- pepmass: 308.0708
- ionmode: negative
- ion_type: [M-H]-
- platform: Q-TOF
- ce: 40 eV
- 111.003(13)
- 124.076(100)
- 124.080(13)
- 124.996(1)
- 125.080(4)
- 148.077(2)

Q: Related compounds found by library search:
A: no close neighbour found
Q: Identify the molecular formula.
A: C13H15N3O4S
Q: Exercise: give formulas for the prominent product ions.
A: 124.076 C7H10NO-, 111.003 C4H3N2S-
Q: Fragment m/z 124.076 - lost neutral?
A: C6H4N2O3S
Q: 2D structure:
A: CC(C)(C)c1cc(C(=O)NCc2nc(C(=O)O)cs2)no1
